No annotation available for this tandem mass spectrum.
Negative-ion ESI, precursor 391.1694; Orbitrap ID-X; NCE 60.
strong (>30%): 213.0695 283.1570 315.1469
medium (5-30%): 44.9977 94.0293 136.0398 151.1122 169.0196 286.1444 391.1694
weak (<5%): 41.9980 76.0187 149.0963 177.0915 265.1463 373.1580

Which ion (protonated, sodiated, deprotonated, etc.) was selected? [M-H]-. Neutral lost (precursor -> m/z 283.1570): C2H6NO2S. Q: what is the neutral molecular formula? C20H28N2O4S. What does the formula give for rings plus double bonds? 8. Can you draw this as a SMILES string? Cc1ccc(S(=O)(=O)N(C)C)cc1NC(=O)C12CCC(C)(C(=O)C1)C2(C)C. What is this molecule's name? N-{5-[(dimethylamino)sulfonyl]-2-methylphenyl}-4,7,7-trimethyl-3-oxobicyclo[2.2.1]heptane-1-carboxamide.
